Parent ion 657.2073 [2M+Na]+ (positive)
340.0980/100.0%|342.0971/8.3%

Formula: C17H19NO3S
Precursor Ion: C34H38N2NaO6S2+
Instrument: Bruker timsTOF Pro 2
Collision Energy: stepped 20/40/60 eV
Ccs: 250.9
